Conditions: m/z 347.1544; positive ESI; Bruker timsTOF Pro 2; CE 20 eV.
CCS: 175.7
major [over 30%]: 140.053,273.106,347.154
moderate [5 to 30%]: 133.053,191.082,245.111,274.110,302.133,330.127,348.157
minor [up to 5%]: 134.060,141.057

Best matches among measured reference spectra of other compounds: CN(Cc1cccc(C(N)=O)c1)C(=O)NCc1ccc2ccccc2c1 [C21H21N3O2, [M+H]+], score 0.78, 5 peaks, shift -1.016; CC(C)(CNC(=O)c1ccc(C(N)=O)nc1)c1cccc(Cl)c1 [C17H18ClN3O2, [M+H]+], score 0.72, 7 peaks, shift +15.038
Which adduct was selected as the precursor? [M+H]+
Which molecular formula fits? C17H22N4O2S
What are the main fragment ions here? 330.127 C17H20N3O2S+, 302.133 C16H20N3OS+, 273.106 C15H17N2OS+, 191.082 C10H11N2O2+, 140.053 C7H10NS+
Present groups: amide; secondary amine; benzene ring; thiazole
Structural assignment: CC(C)c1nc(CNCc2ccc(C(=O)NCC(N)=O)cc2)cs1
